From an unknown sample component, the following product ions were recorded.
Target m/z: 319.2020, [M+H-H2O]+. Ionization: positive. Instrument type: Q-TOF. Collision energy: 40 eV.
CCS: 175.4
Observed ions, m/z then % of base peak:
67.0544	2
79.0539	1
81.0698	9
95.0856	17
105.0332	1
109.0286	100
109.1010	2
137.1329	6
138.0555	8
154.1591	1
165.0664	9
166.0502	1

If [M+H-H2O]+ is correct, the neutral compound is 319.2020 + 17.0033 = 336.2053 Da.
Mass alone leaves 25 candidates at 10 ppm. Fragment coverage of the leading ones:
C11H28N8O2S -0.9 ppm, 33%
C18H28N2O4 +1.1 ppm, 97%
C13H29ClN6O2 +3.7 ppm, 34%
C12H29N6O3P +4.2 ppm, 91%
C11H25FN8O3 +5.7 ppm, 92%
Going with C18H28N2O4 here - most fragments fit it, +1.1 ppm off, RDBE 6.
What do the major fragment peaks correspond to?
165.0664 C8H9N2O2+, loss of C10H18O
138.0555 C7H8NO2+, loss of C11H19NO
137.1329 C10H17+, loss of C8H10N2O3
109.0286 C6H5O2+, loss of C12H22N2O
95.0856 C7H11+, loss of C11H16N2O3
81.0698 C6H9+, loss of C12H18N2O3
These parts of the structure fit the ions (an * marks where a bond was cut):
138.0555 *CNC(=O)c1ccoc1C
137.1329 *CC1(*)CC(C)CC(C)(C)C1
109.0286 *C(=O)c1ccoc1C
81.0698 *C(C)CC(*)(C)C
Identification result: N-[1-(hydroxymethyl)-3,3,5-trimethylcyclohexyl]-2-[(2-methylfuran-3-yl)formamido]acetamide (C18H28N2O4) with SMILES Cc1occc1C(=O)NCC(=O)NC1(CO)CC(C)CC(C)(C)C1.
